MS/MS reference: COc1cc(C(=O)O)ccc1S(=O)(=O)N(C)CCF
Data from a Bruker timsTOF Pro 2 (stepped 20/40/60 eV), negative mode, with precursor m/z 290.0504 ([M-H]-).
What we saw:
+++ 30-100%: [246.061 [C10H13FNO3S-]]
++ 5-30%: [140.019 [C3H7FNO2S-]	170.004	231.037 [C9H10FNO3S-]	290.050 [C11H13FNO5S-]]
+ 0-5%: [64.970 [HO2S-]	120.013 [C3H6NO2S-]	212.038 [C9H10NO3S-]]
Collision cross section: 166.5
